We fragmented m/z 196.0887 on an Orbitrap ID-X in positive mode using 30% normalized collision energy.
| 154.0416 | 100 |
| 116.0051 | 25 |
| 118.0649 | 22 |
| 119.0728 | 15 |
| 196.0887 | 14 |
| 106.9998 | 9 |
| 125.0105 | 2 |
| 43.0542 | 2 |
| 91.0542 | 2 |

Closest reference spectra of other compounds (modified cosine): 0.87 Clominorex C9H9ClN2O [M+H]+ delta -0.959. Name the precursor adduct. [M+H-H2O]+. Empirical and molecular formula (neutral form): C11H16ClNO. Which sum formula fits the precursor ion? C11H15ClN+. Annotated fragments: 154.0416 C8H9ClN+; 119.0728 C8H9N+; 118.0649 C8H8N+. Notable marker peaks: 91.0542 = benzyl/tropylium. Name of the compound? Clorprenaline. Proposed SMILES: CC(C)NCC(O)c1ccccc1Cl.
